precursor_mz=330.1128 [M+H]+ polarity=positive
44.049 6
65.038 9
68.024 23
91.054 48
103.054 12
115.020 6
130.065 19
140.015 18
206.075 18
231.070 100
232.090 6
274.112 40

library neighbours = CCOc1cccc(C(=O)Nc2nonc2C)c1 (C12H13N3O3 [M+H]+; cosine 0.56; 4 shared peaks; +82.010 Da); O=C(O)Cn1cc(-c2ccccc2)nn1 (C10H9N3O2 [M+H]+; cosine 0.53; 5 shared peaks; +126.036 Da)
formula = C14H15N7OS
diagnostic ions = 91.054 = benzyl/tropylium
smiles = C(C)(C(=O)Nc1nnc(CCc2ccccc2)s1)n1cnnn1
instrument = Orbitrap ID-X, MSn scans merged into one pseudo-MS2
collision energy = stepped or merged NCE 15/20/40/60
